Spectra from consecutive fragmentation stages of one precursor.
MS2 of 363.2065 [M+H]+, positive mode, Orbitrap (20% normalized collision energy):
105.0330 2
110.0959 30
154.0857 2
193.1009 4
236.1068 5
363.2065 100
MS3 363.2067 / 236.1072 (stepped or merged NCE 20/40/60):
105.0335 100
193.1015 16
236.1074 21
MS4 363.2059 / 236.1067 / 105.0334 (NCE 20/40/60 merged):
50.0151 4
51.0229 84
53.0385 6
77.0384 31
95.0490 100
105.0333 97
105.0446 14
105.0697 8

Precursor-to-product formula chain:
C23H27N2O2+, minus C7H13NO gives C16H14NO+
- Molecular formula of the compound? C23H26N2O2
- Assigned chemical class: 1-phenyltetrahydroisoquinolines
- What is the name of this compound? Solifenacin
- Connectivity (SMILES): N12CCC(CC1)C(OC(=O)N1CCc3ccccc3C1c1ccccc1)C2
